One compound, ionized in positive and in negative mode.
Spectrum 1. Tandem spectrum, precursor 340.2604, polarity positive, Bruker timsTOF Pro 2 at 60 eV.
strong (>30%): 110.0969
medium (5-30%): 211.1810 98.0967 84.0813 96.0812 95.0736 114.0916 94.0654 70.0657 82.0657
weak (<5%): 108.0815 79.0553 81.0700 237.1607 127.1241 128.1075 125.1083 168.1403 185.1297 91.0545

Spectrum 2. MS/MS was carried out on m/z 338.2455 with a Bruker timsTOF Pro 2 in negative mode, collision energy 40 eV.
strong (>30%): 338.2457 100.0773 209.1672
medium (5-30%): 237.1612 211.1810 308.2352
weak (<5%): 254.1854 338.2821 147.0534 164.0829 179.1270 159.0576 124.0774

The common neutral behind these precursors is 339.2531 from 340.2604 as [M+H]+, 339.2528 from 338.2455 as [M-H]-.
Anyone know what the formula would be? C18H33N3O3. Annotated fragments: from the [M-H]- precursor, 308.2352 C17H30N3O2-, 237.1612 C13H21N2O2-, 211.1810 C12H23N2O-, 209.1672 C12H21N2O-, 100.0773 C5H10NO-. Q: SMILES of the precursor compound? C1COCCC1NC(=O)CN1CCCC(CNC(=O)C(C)(C)C)C1.
